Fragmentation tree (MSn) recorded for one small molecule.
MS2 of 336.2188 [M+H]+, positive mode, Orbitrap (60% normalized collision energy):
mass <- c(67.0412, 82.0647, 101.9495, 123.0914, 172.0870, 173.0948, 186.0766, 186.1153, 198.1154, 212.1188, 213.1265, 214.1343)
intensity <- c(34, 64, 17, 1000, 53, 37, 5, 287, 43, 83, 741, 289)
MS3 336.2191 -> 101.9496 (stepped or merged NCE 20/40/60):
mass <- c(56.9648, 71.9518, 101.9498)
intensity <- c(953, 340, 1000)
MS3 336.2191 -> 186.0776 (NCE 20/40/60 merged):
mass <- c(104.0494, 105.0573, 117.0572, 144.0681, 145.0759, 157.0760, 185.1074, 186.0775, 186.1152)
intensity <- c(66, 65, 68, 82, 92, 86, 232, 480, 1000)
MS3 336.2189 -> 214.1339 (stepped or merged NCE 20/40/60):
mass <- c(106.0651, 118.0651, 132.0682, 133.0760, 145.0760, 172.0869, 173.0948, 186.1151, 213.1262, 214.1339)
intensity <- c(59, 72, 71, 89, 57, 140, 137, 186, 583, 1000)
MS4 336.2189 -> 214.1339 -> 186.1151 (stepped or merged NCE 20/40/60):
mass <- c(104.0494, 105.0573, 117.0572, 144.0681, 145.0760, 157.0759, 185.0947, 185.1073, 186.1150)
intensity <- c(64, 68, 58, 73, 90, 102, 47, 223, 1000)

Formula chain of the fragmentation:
C20H26N5+ -(C7H10N2)-> C13H16N3+ -(CH2N)-> C12H14N2+
formula	C20H25N5
smiles	Cc1cc(C(C)Nc2ccc(-c3cn4c(n3)CCCC4)cc2)nn1C
